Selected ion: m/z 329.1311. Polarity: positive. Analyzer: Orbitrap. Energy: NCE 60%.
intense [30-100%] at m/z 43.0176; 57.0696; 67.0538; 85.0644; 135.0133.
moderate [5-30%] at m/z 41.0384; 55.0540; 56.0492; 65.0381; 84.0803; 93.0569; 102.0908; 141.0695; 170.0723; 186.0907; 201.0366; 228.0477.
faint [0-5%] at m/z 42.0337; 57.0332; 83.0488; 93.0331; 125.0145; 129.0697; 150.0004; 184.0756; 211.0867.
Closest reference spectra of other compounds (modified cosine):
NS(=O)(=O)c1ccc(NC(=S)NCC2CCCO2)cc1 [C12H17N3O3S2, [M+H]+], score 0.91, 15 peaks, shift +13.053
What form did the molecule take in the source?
[M+H]+
Which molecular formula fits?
C18H20N2O2S
MS2 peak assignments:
135.0133 C7H5NS+, 85.0644 C5H9O+, 67.0538 C5H7+, 57.0696 C4H9+, 43.0176 C2H3O+
Which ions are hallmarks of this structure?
57.0696 = butyl cation
Structure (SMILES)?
S=C(NCC1CCCO1)Nc1ccc(Oc2ccccc2)cc1
